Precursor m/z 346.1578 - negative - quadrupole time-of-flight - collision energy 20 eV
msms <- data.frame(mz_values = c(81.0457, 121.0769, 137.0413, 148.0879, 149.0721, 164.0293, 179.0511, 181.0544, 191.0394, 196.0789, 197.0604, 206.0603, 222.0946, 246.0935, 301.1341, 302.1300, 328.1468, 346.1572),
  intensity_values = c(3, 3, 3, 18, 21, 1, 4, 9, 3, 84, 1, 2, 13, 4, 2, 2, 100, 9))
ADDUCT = [M-H]-
PRECURSOR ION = C18H21FN3O3-
FRAGMENTS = 328.1468 C18H19FN3O2-; 222.0946 C12H13FNO2-; 196.0789 C10H11FNO2-; 149.0721 C8H9N2O-; 148.0879 C8H10N3-
NEUTRAL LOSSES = H2O (water) to 328.1468
FORMULA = C18H22FN3O3
SMILES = COc1ccc(CCC(=O)NC2CC(O)C2n2cc(C)cn2)cc1F
